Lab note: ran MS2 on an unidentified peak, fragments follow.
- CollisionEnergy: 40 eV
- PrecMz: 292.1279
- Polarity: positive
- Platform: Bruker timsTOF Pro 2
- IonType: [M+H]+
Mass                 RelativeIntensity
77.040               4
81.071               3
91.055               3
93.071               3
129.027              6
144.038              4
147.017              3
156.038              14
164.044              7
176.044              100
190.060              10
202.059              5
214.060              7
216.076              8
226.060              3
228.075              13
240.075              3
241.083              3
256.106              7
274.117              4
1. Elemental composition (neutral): C12H16F3N3O2
2. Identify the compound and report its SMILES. FC(F)(F)c1ccnc(N2CCC(C(CO)CO)C2)n1
3. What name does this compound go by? 2-{1-[4-(trifluoromethyl)pyrimidin-2-yl]pyrrolidin-3-yl}propane-1,3-diol
